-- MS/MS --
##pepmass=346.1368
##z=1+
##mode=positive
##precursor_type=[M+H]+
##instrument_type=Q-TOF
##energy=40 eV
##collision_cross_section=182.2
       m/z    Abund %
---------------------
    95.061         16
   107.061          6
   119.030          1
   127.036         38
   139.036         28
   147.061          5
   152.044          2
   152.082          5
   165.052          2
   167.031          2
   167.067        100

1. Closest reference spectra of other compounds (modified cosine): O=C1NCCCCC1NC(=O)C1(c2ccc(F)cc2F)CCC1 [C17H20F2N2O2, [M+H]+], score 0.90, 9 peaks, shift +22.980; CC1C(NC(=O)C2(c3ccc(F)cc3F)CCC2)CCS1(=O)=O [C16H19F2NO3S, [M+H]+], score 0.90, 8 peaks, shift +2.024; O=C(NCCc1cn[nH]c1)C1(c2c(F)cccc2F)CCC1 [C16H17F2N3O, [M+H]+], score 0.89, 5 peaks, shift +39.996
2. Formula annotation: C18H17F2N3O2
3. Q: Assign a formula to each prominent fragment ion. 167.067 C10H9F2+; 139.036 C8H5F2+; 127.036 C7H5F2+; 95.061 C5H7N2+
4. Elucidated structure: O=C(CNC(=O)C1(c2ccc(F)cc2F)CCC1)Nc1cccnc1
